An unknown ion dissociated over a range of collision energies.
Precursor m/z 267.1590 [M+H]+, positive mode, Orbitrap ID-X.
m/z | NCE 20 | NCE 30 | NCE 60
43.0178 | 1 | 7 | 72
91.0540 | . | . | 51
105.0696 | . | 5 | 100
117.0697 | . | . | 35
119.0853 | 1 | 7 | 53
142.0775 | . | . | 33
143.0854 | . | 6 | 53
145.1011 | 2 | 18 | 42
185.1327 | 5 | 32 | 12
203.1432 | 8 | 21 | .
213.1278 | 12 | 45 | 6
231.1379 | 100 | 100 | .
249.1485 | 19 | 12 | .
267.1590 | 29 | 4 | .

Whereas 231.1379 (C15H19O2+) is the most intense fragment under gentle conditions, 105.0696 (C8H9+) prevails under harsh ones.
- Determine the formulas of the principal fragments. 249.1485 C15H21O3+; 231.1379 C15H19O2+; 213.1278 C15H17O+; 203.1432 C14H19O+; 185.1327 C14H17+; 145.1011 C11H13+; 143.0854 C11H11+; 142.0775 C11H10+
- What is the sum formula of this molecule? C15H22O4
- Likely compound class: Lipids and lipid-like molecules > Prenol lipids > Terpene lactones
- Compound: Zedoalactone c
- Tentative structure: CC1=C2CC3C(CCC3(C)O)C(C)(O)CC2OC1=O
- Give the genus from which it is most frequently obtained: Curcuma
